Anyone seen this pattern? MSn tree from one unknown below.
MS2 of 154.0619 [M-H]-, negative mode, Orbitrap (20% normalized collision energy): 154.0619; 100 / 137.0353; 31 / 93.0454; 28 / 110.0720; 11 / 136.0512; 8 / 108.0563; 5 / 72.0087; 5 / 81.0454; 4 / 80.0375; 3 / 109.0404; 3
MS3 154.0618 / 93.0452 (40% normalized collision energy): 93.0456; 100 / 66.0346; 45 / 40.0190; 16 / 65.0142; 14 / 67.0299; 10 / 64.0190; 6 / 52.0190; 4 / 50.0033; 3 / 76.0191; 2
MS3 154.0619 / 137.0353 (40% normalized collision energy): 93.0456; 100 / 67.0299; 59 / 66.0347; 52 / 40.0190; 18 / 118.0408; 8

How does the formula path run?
C6H8N3O2-, minus CH3NO2 gives C5H5N2-
C6H8N3O2-, minus H3N gives C6H5N2O2-
formula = C6H9N3O2
class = Carboxylic acids and derivatives / Amino acids, peptides, and analogues
smiles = NC(Cc1cnc[nH]1)C(=O)O
name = L-histidine
reported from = Caenorhabditis elegans, Phaseolus vulgaris, among others
